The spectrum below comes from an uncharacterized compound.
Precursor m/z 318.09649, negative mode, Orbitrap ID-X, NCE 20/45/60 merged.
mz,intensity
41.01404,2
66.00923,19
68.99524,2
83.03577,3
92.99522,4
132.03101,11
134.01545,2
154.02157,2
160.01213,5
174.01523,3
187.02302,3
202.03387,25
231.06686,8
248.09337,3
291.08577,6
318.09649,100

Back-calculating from [M-H]-, 318.09649 + 1.0073 yields a neutral mass of 319.1038 Da.
Candidates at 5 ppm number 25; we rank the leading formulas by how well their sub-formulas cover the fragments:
C15H12F3N5 -2.2 ppm, 92%
C10H18N5O5P -2.5 ppm, 84%
C9H14FN7O5 -0.9 ppm, 83%
C10H18FN7S2 -3.6 ppm, 83%
C11H18ClN5O4 -3.0 ppm, 78%
C15H12F3N5 explains m/z 68.99524 as CF3-, a fragment for which C10H18N5O5P has no subformula.
Most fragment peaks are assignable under C15H12F3N5, so it is kept (-2.2 ppm, RDBE 11).
Taking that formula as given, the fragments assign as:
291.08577 C14H10F3N4-, loss of hydrogen cyanide (CHN)
231.06686 C14H7N4-, loss of CH4F3N
202.03387 C6H3F3N5-, loss of C9H8
187.02302 C6H2F3N4-, loss of C9H9N
132.03101 C5H2N5-, loss of C10H9F3
ID: FC(F)(F)c1cc(NCC2Cc3ccccc32)n2ncnc2n1  FORMULA: C15H12F3N5
